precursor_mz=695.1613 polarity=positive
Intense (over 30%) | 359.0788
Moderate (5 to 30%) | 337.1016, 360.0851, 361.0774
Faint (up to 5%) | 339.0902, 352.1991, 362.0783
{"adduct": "[2M+Na]+", "neutral_mass": "336.0877", "formula": "C16H17ClN2O4", "instrument": "Bruker timsTOF Pro 2", "collision_energy": "stepped 20/40 eV", "ccs": "256.2"}
